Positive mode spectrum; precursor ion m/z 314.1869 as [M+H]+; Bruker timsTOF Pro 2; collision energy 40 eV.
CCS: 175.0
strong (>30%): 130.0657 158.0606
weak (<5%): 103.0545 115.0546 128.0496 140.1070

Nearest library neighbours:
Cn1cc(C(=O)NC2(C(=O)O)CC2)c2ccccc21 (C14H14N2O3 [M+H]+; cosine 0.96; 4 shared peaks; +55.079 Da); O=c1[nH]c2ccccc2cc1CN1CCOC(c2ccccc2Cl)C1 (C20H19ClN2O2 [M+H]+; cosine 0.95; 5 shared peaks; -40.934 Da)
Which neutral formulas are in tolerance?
C18H23N3O2 (+1.9 ppm), C11H20FN9O (+6.8 ppm), C14H29ClFNO3 (-7.6 ppm); 26 CHNOPSFCl formulas within 10 ppm
Give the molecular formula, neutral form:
C18H23N3O2
Fragment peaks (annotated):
158.0606 C10H8NO+, 130.0657 C9H8N+
What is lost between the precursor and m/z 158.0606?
C8H16N2O
Functional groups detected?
lactam; tertiary amine; benzene ring; pyridine; piperazine
Tentative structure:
CCCC1(C)C(=O)NCCN1Cc1cc2ccccc2[nH]c1=O
